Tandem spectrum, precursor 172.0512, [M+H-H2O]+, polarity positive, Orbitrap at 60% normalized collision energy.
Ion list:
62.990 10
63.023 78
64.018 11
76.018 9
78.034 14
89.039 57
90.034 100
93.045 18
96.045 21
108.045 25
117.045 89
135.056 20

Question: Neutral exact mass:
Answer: 189.0538
Question: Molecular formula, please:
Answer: C9H7N3O2
Question: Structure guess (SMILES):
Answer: O=C(O)c1cccnc1-n1cccn1
